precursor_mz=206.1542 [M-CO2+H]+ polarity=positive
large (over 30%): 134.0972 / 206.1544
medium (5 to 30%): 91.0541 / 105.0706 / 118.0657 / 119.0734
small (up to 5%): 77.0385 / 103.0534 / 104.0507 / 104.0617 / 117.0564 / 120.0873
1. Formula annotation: C14H19NO3
2. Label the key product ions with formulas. 134.0972 C9H12N+; 119.0734 C8H9N+; 118.0657 C8H8N+; 105.0706 C8H9+; 104.0617 C8H8+; 91.0541 C7H7+
3. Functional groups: carboxylic acid; tertiary amine; benzene ring; morpholine
4. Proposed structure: CC1(C)COC(c2ccccc2)CN1CC(=O)O
5. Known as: 2-(5,5-dimethyl-2-phenylmorpholin-4-yl)acetic acid
6. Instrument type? Bruker timsTOF Pro 2
7. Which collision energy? stepped 20/40/60 eV
8. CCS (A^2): 147.4
